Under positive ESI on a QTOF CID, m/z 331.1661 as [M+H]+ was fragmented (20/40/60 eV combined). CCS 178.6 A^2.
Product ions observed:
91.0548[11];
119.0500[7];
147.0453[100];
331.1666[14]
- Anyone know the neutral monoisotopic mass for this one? 330.1580
- State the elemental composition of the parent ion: C18H23N2O4+
- Label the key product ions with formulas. 147.0453 C9H7O2+, 119.0500 C8H7O+, 91.0548 C7H7+
- Identify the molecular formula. C18H22N2O4
- Propose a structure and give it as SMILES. CNC(=O)C12CCOCC1CN(C(=O)c1ccc3c(c1)CCO3)C2
